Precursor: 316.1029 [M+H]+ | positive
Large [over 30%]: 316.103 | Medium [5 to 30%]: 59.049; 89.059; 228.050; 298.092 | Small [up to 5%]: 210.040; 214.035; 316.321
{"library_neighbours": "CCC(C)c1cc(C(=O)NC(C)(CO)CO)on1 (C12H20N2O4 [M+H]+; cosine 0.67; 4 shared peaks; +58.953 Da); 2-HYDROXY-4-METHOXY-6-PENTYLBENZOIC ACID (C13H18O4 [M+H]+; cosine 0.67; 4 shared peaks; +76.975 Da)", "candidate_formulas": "C9H22ClN5OS2 (+0.6 ppm), C13H17NO8 (+0.7 ppm), C10H18FNO9 (-3.0 ppm), C14H18FNO4S (+5.0 ppm); 21 CHNOPSFCl formulas within 5 ppm", "formula": "C13H17NO8", "precursor_ion": "C13H18NO8+", "fragments": "298.092 C13H16NO7+, 228.050 C9H10NO6+, 214.035 C8H8NO6+, 89.059 C4H9O2+, 59.049 C3H7O+", "class": "Organoheterocyclic compounds > Pyridines and derivatives > Pyridinecarboxylic acids and derivatives", "smiles": "COC(=O)c1c(OC)c(=O)c(C(=O)O)cn1CC(OC)OC", "instrument": "Orbitrap ID-X", "collision_energy": "NCE 20%"}
